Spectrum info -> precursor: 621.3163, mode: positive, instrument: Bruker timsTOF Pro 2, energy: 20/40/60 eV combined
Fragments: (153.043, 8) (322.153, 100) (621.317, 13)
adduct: [2M+Na]+
neutral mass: 299.1634
formula: C17H21N3O2
fragments: 322.153 C17H21N3NaO2+, 153.043 C8H6N2Na+
smiles: CC(C)(NC(=O)c1nccc2cccnc12)C1CCCCO1
